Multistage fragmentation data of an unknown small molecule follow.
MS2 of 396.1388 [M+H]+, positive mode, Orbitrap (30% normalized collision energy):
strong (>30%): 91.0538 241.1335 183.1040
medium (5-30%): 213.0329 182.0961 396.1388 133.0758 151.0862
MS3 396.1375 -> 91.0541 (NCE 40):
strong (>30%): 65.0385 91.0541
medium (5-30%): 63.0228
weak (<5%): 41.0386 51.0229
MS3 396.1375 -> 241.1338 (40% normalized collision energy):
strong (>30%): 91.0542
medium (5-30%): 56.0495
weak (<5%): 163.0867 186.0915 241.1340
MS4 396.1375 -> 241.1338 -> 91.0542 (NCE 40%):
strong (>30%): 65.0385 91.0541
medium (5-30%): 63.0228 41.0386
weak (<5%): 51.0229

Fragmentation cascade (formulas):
C21H22N3O3S+ -(C14H15N3O3S)-> C7H7+
Predicted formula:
C21H21N3O3S
SMILES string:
O=C1NCCCn2cc(S(=O)(=O)N(Cc3ccccc3)c3ccccc3)cc21
So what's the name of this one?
N-BENZYL-1-OXO-N-PHENYL-1H,2H,3H,4H,5H-PYRROLO[1,2-A][1,4]DIAZEPINE-8-SULFONAMIDE
